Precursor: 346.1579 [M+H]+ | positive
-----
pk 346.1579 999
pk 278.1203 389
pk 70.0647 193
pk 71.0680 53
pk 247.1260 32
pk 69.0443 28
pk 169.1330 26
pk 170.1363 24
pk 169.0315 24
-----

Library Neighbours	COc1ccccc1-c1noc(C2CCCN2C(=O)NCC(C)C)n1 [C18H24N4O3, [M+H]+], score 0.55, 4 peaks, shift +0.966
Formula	C18H23N3O2S
Diagnostic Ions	70.0647 = pyrrolinium (proline/pyrrolidine immonium)
Smiles	Cc1ccc(S(=O)(=O)N2C3CCC2CC(n2ccnc2)C3)c(C)c1
Instrument	Orbitrap ID-X
Collision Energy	20% (normalized)
